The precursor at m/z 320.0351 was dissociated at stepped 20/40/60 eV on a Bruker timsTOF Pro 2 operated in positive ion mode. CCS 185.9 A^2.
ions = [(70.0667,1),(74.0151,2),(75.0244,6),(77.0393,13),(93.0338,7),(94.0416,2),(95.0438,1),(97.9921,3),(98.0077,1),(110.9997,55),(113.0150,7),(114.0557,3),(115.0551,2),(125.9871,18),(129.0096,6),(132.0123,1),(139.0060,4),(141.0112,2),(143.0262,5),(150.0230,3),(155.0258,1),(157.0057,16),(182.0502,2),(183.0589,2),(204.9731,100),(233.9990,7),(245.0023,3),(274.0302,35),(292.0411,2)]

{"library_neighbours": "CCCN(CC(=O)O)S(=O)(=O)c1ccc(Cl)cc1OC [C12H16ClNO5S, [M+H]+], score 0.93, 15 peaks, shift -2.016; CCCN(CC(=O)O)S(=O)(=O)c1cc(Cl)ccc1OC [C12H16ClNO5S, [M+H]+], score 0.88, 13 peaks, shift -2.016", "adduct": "[M+H]+", "neutral_mass": "319.0281", "formula": "C12H14ClNO5S", "precursor_ion": "C12H15ClNO5S+", "fragments": "274.0302 C11H13ClNO3S+, 204.9731 C7H6ClO3S+, 110.9997 C6H4Cl+", "neutral_losses": "CH2O2 (formic acid (or H2O + CO)) to 274.0302", "diagnostic_ions": "77.0393 = phenyl", "smiles": "c1(Cl)ccc(S(=O)(=O)N(CC=C)CC(=O)O)c(OC)c1"}
